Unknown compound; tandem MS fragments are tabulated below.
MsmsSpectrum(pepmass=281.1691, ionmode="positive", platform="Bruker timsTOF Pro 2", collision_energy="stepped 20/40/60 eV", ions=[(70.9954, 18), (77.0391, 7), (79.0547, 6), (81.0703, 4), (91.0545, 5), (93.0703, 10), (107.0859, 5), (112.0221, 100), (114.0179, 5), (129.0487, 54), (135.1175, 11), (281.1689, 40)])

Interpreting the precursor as [M+H]+ gives M = 281.1691 - 1.0073, i.e. 280.1618 Da.
Q: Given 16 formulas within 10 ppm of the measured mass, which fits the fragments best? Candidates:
C15H24N2OS +3.2 ppm, 98%
C12H22F2N2O3 +7.0 ppm, 79%
C17H25ClO +8.7 ppm, 45%
C8H21FN8S +8.7 ppm, 93%
Taking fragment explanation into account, C15H24N2OS ranks highest (+3.2 ppm; RDBE 5).
Explaining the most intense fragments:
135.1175 C10H15+, loss of C5H10N2OS
129.0487 C5H9N2S+, loss of C10H16O
112.0221 C5H6NS+, loss of C10H19NO
93.0703 C7H9+, loss of C8H16N2OS
77.0391 C6H5+, loss of C9H20N2OS
Cleaved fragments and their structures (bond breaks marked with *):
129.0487 *NCc1csc(C)n1
112.0221 *Cc1csc(C)n1
Our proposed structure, Cc1nc(CNC(=O)CCCC2CCCCC2)cs1, matches the formula C15H24N2OS.
